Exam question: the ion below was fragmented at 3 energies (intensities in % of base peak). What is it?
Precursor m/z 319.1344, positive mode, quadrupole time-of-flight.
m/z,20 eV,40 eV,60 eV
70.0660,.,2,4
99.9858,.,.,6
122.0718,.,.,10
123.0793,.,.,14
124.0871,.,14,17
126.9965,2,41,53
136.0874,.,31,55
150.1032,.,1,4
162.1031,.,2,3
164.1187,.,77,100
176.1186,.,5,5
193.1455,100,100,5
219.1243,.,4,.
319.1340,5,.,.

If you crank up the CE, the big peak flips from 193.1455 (C10H17N4+) to 164.1187 (C9H14N3+).
1. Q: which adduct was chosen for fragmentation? [M+H]+
2. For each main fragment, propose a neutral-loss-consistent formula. 193.1455 C10H17N4+; 164.1187 C9H14N3+; 136.0874 C7H10N3+; 126.9965 C4H3N2OS+; 124.0871 C6H10N3+; 122.0718 C6H8N3+
3. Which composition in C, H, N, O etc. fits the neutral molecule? C14H18N6OS
4. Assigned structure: O=C(Nc1nccs1)N1CCCC(c2nnc3n2CCC3)C1
5. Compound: 3-{5H,6H,7H-pyrrolo[2,1-c][1,2,4]triazol-3-yl}-N-(1,3-thiazol-2-yl)piperidine-1-carboxamide
